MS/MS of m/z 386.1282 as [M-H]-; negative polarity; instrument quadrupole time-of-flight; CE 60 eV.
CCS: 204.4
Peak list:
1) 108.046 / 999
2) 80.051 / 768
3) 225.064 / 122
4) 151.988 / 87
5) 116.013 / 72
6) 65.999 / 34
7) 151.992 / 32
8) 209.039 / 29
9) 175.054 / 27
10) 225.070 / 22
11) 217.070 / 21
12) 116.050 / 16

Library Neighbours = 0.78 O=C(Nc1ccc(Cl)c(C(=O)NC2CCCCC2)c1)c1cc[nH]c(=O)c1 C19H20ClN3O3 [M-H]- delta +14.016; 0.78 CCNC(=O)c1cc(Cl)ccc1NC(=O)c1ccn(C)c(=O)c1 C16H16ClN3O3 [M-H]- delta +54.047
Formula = C20H22ClN3O3
Smiles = Cn1ccc(C(=O)Nc2ccc(Cl)c(C(=O)NC3CCCCC3)c2)cc1=O
